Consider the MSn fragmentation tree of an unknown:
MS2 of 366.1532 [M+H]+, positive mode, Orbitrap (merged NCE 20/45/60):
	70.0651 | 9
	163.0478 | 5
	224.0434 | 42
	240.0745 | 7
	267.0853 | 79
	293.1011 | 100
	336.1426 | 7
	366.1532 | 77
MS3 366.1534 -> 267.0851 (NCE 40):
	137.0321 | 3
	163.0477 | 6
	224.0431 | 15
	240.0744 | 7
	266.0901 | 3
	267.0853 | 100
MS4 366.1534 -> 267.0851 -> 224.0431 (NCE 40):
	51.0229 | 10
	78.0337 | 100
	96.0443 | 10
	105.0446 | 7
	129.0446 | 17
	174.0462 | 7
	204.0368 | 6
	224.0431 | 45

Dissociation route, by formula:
C17H19F3N5O+ -(C5H9NO)-> C12H10F3N4+ -(C2H5N)-> C10H5F3N3+
Formula: C17H18F3N5O
Smiles: c1(C(F)(F)F)cc(N2CCN(C3COC3)CC2)nc(-c2cccnc2)n1
